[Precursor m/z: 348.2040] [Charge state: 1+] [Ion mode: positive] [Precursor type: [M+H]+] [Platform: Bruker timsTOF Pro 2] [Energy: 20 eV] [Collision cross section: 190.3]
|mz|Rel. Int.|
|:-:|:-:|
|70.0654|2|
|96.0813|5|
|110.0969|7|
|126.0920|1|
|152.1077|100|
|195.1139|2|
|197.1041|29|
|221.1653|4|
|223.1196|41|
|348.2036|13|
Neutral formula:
C17H25N5O3
Enter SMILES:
COC(=O)c1cn(C2CCN(C(C)c3ncc(C(C)(C)C)o3)C2)nn1
